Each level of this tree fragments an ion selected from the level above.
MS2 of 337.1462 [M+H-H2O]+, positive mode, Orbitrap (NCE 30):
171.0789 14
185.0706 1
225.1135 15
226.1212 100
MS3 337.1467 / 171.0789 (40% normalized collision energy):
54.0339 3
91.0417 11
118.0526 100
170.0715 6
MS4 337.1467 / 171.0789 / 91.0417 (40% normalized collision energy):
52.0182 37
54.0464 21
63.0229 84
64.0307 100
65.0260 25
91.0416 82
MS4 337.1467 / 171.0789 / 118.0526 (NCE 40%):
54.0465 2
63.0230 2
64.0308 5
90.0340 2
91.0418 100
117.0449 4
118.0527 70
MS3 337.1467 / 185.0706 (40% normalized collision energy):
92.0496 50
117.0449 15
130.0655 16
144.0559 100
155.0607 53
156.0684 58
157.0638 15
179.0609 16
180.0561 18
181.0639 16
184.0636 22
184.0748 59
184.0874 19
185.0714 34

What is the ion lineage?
C19H18FN4O+, minus C9H9FNO gives C10H9N3+, minus C4H4N2 gives C6H5N+
C19H18FN4O+, minus C9H9FNO gives C10H9N3+, minus C3H3N gives C7H6N2+
formula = C19H19FN4O2
smiles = C(C)c1nc(-c2ccccc2NC(=O)C(C)Oc2ccccc2F)n[nH]1
name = N-[2-(3-ethyl-1H-1,2,4-triazol-5-yl)phenyl]-2-(2-fluorophenoxy)propanamide
